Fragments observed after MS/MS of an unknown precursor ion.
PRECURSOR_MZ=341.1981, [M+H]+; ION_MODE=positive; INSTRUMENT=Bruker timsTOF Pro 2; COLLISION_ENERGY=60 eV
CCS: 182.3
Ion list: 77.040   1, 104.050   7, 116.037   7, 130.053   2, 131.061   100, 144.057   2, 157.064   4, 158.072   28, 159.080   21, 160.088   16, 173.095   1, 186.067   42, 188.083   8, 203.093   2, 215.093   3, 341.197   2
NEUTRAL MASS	340.1899
PRECURSOR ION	C19H25N4O2+
FRAGMENTS	188.083 C10H10N3O+, 186.067 C10H8N3O+, 160.088 C9H10N3+, 158.072 C9H8N3+, 131.061 C8H7N2+, 104.050 C7H6N+
FORMULA	C19H24N4O2
RDBE	10
GROUPS	amide, aniline nitrogen, benzene ring, piperidine, pyrimidine
NAME	N-methyl-7-{2-oxa-8-azaspiro[5.5]undecane-8-carbonyl}quinazolin-4-amine
SMILES	CNc1ncnc2cc(C(=O)N3CCCC4(CCCOC4)C3)ccc12
